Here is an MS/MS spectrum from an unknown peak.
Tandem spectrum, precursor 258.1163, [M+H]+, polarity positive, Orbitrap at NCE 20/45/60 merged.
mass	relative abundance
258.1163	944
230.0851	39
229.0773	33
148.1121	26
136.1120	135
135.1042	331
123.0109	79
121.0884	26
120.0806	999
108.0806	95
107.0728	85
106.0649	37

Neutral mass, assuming [M+H]+: 258.1163 - 1.0073 = 257.1090 Da.
Mass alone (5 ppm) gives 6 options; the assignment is C12H19NO3S, error +1.8 ppm, RDBE 4.
Working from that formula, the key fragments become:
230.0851 C10H16NO3S+, loss of ethylene (C2H4)
229.0773 C10H15NO3S+, loss of C2H5
136.1120 C9H14N+, loss of C3H6O3S
135.1042 C9H13N+, loss of C3H7O3S
123.0109 C3H7O3S+, loss of C9H13N
120.0806 C8H10N+, loss of C4H10O3S
108.0806 C7H10N+, loss of C5H10O3S
107.0728 C7H9N+, loss of C5H11O3S
106.0649 C7H8N+, loss of C5H12O3S
Possible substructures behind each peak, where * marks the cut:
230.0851 *N(CCCS(=O)(=O)O)c1cccc(C)c1
229.0773 *N(CCCS(=O)(=O)O)c1cccc(C)c1
136.1120 *N(CC)c1cccc(C)c1
135.1042 *N(CC)c1cccc(C)c1
Compound: CCN(CCCS(=O)(=O)O)c1cccc(C)c1; Formula: C12H19NO3S
Name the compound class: Benzenoids > Benzene and substituted derivatives > Toluenes
